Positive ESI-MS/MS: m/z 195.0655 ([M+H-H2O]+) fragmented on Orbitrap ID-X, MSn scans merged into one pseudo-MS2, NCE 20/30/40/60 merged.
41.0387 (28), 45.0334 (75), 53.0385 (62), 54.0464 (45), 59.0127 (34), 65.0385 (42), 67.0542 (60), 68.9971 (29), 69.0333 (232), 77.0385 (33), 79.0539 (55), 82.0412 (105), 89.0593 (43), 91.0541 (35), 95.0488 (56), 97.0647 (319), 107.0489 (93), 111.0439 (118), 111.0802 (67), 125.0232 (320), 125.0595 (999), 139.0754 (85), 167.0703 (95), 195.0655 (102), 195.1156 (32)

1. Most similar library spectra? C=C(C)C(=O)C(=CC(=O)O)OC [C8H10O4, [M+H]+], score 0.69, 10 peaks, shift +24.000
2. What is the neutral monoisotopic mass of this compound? 212.0685
3. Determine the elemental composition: C10H12O5
4. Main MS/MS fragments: 125.0595 C7H9O2+; 125.0232 C6H5O3+; 111.0439 C6H7O2+; 97.0647 C6H9O+; 69.0333 C4H5O+
5. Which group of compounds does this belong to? Pyrans / Pyranones and derivatives
6. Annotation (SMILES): COc1cc(C(C)CC(=O)O)oc(=O)c1
7. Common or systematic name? 3-(4-methoxy-6-oxopyran-2-yl)butanoic acid
